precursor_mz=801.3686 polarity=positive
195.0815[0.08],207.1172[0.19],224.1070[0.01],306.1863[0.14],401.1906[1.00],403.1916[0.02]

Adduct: [2M+H]+
Formula: C22H28N2O3S
Fragments: 306.1863 C21H24NO+, 195.0815 C14H11O+
Rdbe: 10
Groups: amide, sulfonamide, benzene ring
Name: N-[(2-methanesulfonamidocyclohexyl)methyl]-2-(naphthalen-2-yl)cyclopropane-1-carboxamide
Smiles: CS(=O)(=O)NC1CCCCC1CNC(=O)C1CC1c1ccc2ccccc2c1
Instrument: Bruker timsTOF Pro 2
Collision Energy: 40 eV
Ccs: 276.6
